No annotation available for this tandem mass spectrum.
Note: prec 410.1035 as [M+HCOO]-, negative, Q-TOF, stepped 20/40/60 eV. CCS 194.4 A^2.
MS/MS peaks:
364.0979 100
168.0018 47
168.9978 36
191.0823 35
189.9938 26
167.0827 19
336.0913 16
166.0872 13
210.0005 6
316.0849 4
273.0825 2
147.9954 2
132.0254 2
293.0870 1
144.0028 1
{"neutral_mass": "365.1055", "precursor_ion": "C17H18ClFN5O4-", "fragments": "364.0979 C16H16ClFN5O2-, 167.0827 C8H11N2O2-", "neutral_losses": "CH2O2 (formic acid from the adduct) to 364.0979", "formula": "C16H17ClFN5O2", "rdbe": "10", "groups": "amide, benzene ring, aryl fluoride, aryl chloride", "smiles": "NC(=O)C1(NC(=O)c2cn(-c3cccc(Cl)c3F)nn2)CCCCC1", "name": "N-(1-carbamoylcyclohexyl)-1-(3-chloro-2-fluorophenyl)-1H-1,2,3-triazole-4-carboxamide"}
